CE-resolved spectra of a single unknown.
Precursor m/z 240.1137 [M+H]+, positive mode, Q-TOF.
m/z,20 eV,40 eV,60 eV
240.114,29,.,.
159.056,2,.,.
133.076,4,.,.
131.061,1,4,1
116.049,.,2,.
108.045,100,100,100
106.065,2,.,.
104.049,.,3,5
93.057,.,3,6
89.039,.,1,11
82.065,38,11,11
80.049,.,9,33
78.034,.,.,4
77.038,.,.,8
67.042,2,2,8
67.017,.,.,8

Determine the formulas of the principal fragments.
108.045 C6H6NO+; 89.039 C7H5+; 82.065 C5H8N+; 80.049 C5H6N+
Provide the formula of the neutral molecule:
C14H13N3O
Can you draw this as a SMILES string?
Cc1[nH]ccc1C(=O)Nc1ccc(CC#N)cc1
